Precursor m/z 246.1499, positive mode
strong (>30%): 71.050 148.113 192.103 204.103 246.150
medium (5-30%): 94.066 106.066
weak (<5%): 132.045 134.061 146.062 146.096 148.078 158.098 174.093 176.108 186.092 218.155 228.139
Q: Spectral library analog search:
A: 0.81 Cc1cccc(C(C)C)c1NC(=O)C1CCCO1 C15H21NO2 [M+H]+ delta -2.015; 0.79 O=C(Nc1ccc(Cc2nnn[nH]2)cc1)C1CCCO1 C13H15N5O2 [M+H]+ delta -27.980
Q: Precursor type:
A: [M+H]+
Q: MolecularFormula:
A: C15H19NO2
Q: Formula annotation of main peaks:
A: 204.103 C12H14NO2+; 192.103 C11H14NO2+; 148.113 C10H14N+; 106.066 C7H8N+; 71.050 C4H7O+
Q: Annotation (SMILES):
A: C=CCCc1ccccc1NC(=O)C1CCCO1
Q: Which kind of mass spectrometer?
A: Bruker timsTOF Pro 2
Q: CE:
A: 20 eV
